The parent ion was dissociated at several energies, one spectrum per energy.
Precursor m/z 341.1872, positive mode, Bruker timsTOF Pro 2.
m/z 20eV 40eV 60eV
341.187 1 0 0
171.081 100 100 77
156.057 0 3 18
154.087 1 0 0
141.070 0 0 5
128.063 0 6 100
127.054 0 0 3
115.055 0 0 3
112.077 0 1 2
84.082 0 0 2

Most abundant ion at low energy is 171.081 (C12H11O+); at high energy it is 128.063 (C10H8+).
adduct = [M+H]+
formula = C20H24N2O3
smiles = COc1ccc2cc(CNC(=O)C3CCCN(C(C)=O)C3)ccc2c1
